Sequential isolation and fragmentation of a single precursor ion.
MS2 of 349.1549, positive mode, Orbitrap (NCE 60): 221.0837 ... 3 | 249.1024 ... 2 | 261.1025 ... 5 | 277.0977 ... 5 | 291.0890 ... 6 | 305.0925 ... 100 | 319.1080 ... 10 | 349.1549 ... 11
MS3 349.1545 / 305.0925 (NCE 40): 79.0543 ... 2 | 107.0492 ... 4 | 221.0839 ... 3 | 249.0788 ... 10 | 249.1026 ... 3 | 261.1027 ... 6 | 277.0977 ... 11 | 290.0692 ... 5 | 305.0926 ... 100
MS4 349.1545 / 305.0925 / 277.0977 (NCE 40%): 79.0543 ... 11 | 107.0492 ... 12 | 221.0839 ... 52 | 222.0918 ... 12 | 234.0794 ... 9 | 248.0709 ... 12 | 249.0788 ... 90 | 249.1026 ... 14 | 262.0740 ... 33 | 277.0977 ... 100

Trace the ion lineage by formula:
C21H21N2O3+, minus C3H8 gives C18H13N2O3+, minus CO gives C17H13N2O2+
1. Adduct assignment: [M+H]+
2. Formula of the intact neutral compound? C21H20N2O3
3. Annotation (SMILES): CCN(CC)c1ccc2cc(-c3nc4cc(C)ccc4o3)c(=O)oc2c1
